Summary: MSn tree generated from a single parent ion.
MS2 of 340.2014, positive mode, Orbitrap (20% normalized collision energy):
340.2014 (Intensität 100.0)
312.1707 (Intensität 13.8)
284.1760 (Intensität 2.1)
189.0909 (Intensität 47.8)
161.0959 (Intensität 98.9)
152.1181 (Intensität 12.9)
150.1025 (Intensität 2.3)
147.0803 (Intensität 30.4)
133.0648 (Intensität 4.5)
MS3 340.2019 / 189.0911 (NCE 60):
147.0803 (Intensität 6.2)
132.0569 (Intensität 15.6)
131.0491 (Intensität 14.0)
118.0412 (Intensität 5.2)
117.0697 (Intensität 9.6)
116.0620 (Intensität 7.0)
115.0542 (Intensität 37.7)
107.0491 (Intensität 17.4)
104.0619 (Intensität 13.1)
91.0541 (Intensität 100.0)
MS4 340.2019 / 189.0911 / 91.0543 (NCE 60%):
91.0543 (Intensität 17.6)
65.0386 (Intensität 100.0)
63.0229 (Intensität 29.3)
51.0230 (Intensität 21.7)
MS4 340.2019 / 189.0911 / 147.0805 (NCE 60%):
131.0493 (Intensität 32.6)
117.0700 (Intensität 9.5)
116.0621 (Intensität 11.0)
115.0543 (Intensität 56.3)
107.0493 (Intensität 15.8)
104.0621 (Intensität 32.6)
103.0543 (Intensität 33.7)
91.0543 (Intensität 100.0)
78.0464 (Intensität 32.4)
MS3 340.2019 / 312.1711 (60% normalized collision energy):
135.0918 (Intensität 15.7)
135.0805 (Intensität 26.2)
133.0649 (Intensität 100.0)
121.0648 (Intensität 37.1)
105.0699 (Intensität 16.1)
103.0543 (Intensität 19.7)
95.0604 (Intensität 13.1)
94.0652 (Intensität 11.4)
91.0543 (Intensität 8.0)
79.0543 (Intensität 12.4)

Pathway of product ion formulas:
C20H26N3O2+, minus C8H13N3 gives C12H13O2+, minus C5H6O2 gives C7H7+
C20H26N3O2+, minus C8H13N3 gives C12H13O2+, minus C2H2O gives C10H11O+
C20H26N3O2+, minus C2H4 gives C18H22N3O2+
What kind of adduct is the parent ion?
[M+H]+
Which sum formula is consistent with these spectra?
C20H25N3O2
Which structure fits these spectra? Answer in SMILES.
COc1ccc(C2(C(=O)N3CCC(c4cnn(C)c4)C3)CCC2)cc1
